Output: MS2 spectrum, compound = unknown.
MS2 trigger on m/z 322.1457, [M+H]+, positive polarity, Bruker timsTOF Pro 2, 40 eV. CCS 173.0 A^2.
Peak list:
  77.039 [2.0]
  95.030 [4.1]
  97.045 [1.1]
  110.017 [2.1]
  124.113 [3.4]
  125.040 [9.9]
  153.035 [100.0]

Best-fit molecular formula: C17H20FNO4
What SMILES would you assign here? O(C)c1ccc(C(=O)N2C(C(=O)O)CC3CCCCC32)cc1F
So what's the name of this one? 1-(3-fluoro-4-methoxybenzoyl)-octahydro-1H-indole-2-carboxylic acid
